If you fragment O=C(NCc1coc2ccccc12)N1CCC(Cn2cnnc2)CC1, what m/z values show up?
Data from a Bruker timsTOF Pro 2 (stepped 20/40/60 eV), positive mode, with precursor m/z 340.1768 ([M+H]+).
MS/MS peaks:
77.0384 0.03; 98.0966 1.00; 103.0543 0.07; 131.0495 0.40; 141.1029 0.05; 271.1447 0.15; 340.1771 0.18
CCS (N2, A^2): 170.2
